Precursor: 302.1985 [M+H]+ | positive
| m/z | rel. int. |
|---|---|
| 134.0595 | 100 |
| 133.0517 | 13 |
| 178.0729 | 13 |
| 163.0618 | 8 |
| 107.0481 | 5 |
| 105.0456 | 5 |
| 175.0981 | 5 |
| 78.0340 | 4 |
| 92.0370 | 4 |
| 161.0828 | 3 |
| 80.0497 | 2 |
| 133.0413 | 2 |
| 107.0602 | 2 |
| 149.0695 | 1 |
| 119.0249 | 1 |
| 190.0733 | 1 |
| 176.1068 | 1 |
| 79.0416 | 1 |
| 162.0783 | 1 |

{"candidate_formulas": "C8H25ClFN9 (+2.2 ppm), C14H28N3O2P (-2.3 ppm), C16H23N5O (+3.2 ppm), C15H27NO5 (+7.6 ppm); 10 CHNOPSFCl formulas within 10 ppm", "formula": "C16H23N5O", "fragments": "178.0729 C7H8N5O+; 163.0618 C7H7N4O+; 133.0517 C6H5N4+; 107.0481 C7H7O+; 78.0340 C5H4N+", "rdbe": "8", "smiles": "Cn1nnc2cc(C(=O)NCC(C)(C)C3CCCC3)cnc21", "name": "N-(2-cyclopentyl-2-methylpropyl)-3-methyl-3H-[1,2,3]triazolo[4,5-b]pyridine-6-carboxamide", "instrument": "Bruker timsTOF Pro 2", "collision_energy": "60 eV", "ccs": "260.1"}
